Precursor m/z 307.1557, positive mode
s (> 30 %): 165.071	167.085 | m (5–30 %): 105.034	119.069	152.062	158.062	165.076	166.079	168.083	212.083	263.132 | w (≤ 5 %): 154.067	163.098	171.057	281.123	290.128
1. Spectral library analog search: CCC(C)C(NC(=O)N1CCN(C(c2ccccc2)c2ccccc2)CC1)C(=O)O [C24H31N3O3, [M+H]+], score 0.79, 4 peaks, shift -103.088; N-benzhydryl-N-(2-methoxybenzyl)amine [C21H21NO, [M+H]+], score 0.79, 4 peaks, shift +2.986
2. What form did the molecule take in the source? [M+H]+
3. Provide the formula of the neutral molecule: C18H18N4O
4. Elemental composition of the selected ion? C18H19N4O+
5. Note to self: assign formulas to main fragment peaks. 167.085 C13H11+; 166.079 C13H10+; 165.071 C13H9+
6. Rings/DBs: 12
7. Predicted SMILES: Cn1ccc(NC(=O)NC(c2ccccc2)c2ccccc2)n1
8. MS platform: Bruker timsTOF Pro 2
9. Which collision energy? 40 eV
10. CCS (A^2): 173.0
